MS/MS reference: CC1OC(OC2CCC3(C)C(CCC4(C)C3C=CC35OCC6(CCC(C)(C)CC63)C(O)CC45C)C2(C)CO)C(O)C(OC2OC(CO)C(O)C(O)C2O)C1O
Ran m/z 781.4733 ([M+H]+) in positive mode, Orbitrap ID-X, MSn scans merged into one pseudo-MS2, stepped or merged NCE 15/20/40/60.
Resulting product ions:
81.0698 <516>, 85.0283 <480>, 93.0699 <449>, 95.0855 <776>, 105.0699 <423>, 107.0856 <550>, 109.1012 <482>, 119.0856 <451>, 145.1013 <528>, 157.1014 <454>, 159.1169 <391>, 169.1014 <481>, 173.1328 <370>, 187.1485 <533>, 437.3429 <582>, 455.3541 <999>
